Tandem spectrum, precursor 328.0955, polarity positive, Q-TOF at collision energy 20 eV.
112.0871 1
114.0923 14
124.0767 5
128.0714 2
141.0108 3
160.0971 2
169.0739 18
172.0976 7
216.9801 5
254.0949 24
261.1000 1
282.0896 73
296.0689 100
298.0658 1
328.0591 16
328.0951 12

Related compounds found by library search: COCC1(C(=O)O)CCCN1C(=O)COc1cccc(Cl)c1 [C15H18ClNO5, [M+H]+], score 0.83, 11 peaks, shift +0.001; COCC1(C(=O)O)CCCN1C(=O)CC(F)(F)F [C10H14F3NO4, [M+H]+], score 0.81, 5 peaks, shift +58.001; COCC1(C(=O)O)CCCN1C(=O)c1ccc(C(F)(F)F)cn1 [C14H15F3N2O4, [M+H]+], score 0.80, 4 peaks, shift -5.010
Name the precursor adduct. [M+H]+
Molecular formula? C15H18ClNO5
Major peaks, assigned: 296.0689 C14H15ClNO4+; 282.0896 C14H17ClNO3+; 254.0949 C13H17ClNO2+; 169.0739 C8H11NO3+; 114.0923 C6H12NO+
In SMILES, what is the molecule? O(CC(=O)N1CCCC1(COC)C(=O)O)c1ccc(Cl)cc1
Name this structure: 1-[2-(4-chlorophenoxy)acetyl]-2-(methoxymethyl)pyrrolidine-2-carboxylic acid
